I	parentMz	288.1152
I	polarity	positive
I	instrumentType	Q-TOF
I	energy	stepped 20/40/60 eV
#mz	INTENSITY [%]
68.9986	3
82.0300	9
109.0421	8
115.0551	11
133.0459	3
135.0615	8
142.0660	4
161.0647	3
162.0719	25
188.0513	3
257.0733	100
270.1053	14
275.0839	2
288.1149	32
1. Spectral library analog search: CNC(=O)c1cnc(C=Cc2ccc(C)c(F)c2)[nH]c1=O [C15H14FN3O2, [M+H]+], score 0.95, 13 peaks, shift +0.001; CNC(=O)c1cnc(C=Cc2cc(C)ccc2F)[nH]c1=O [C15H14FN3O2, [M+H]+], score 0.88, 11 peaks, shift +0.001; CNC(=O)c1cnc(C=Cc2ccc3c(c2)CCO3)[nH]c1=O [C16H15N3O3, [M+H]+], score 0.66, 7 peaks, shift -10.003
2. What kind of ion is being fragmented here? [M+H]+
3. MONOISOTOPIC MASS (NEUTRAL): 287.1070
4. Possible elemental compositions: C15H14FN3O2 (+3.2 ppm), C10H20F2NO4P (-6.5 ppm), C8H11F2N9O (+8.6 ppm); 29 CHNOPSFCl formulas within 10 ppm
5. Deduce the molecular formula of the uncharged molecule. C15H14FN3O2
6. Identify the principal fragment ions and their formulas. 270.1053 C15H13FN3O+, 257.0733 C14H10FN2O2+, 135.0615 C9H8F+
7. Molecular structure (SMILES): CNC(=O)c1cnc(C=Cc2ccc(F)c(C)c2)[nH]c1=O
